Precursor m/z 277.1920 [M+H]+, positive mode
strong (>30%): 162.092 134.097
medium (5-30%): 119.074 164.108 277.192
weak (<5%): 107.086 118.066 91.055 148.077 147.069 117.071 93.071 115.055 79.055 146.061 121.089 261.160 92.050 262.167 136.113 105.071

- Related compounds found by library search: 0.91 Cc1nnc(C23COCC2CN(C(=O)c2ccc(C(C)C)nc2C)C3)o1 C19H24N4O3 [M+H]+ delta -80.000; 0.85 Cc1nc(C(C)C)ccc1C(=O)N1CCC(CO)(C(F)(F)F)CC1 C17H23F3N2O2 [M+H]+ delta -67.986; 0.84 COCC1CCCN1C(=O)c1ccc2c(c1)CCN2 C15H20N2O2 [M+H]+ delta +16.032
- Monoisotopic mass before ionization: 276.1838
- Which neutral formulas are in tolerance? C13H25FN2O3 (-0.7 ppm), C14H29O3P (-2.6 ppm), C16H24N2O2 (+3.4 ppm), C11H25ClN6 (+6.5 ppm), C9H21FN8O (+9.0 ppm); 9 CHNOPSFCl formulas within 10 ppm
- Formula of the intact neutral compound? C16H24N2O2
- For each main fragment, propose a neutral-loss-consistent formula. 164.108 C10H14NO+; 162.092 C10H12NO+; 148.077 C9H10NO+; 147.069 C9H9NO+; 134.097 C9H12N+; 119.074 C8H9N+; 118.066 C8H8N+
- Inferred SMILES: c1(C(C)C)ccc(C(=O)N(C)CC2CCOC2)c(C)n1
- MS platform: Bruker timsTOF Pro 2
- Collision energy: 40 eV
